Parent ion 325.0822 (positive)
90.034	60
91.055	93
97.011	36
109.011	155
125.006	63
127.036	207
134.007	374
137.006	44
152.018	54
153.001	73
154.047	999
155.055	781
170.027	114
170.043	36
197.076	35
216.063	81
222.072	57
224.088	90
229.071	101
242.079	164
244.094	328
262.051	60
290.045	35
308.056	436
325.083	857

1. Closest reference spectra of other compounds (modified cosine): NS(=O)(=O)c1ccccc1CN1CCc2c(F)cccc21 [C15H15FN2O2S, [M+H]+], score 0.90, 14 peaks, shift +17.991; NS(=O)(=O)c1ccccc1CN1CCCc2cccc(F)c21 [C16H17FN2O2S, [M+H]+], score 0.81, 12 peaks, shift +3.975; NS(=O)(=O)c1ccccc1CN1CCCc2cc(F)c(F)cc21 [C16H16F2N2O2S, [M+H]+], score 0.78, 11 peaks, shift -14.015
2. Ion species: [M+H]+
3. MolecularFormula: C15H14F2N2O2S
4. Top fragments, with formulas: 308.056 C15H12F2NO2S+; 244.094 C15H12F2N+; 242.079 C15H10F2N+; 216.063 C13H8F2N+; 170.027 C7H8NO2S+; 154.047 C8H6F2N+; 127.036 C7H5F2+; 109.011 C6H5S+
5. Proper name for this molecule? 2-[(4,6-difluoro-2,3-dihydro-1H-indol-1-yl)methyl]benzene-1-sulfonamide
6. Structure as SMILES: NS(=O)(=O)c1ccccc1CN1CCc2c(F)cc(F)cc21
7. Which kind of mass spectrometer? Bruker timsTOF Pro 2
8. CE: stepped 20/40/60 eV
9. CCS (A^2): 163.9
